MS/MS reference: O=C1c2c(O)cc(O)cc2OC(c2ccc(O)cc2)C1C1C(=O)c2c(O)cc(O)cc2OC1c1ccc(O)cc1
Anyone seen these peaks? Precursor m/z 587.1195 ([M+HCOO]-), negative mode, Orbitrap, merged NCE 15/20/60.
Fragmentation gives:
DOMINANT (over 30%): 125.0236,151.0028 | INTERMEDIATE (5 to 30%): 277.0486,309.0386,541.1129
